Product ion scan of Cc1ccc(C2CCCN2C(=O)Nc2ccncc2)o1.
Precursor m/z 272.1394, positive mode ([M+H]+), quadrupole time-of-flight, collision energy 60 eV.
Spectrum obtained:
ProductMz	RA	label
65.0386	0.07	C5H5+
77.0387	0.23	C6H5+
78.0336	0.15	C5H4N+
79.0543	0.27	C6H7+
91.0543	1.00	C7H7+
93.0454	0.10	C5H5N2+
95.0492	0.17	C6H7O+
95.0605	0.82	C5H7N2+
105.0697	0.11	C8H9+
115.0546	0.69	C9H7+
117.0703	0.15	C9H9+
121.0402	0.75	C6H5N2O+
